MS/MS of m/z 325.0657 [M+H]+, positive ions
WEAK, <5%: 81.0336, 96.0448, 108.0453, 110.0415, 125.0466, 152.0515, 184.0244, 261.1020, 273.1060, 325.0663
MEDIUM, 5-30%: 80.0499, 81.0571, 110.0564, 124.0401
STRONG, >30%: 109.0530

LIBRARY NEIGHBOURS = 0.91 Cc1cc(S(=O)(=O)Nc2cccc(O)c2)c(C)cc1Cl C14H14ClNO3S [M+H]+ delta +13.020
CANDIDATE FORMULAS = C14H13FN2O4S (+1.3 ppm), C10H17F4O3PS (+3.7 ppm), C14H13F5OS (-7.1 ppm), C10H15ClFN4O3P (+9.2 ppm); 91 CHNOPSFCl formulas within 10 ppm
FORMULA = C14H13FN2O4S
RDBE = 9
SMILES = CC(=O)Nc1cc(S(=O)(=O)Nc2cccc(O)c2)ccc1F
INSTRUMENT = Bruker timsTOF Pro 2
COLLISION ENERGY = 20/40/60 eV combined
CCS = 164.2
